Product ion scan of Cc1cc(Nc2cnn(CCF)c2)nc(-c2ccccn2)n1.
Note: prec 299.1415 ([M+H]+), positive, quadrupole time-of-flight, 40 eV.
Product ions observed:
strong (>30%): 178.0783 199.0987 299.1423
medium (5-30%): 105.0454 170.0721 226.1096 253.1205 279.1359
